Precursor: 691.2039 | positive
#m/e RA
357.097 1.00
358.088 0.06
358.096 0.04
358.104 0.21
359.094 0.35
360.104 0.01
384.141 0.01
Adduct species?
[2M+Na]+
Exact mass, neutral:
334.1084
Empirical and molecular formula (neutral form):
C17H19ClN2O3
Q: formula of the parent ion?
C34H38Cl2N4NaO6+
MS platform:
Bruker timsTOF Pro 2
Which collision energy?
40 eV
CCS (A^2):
248.3
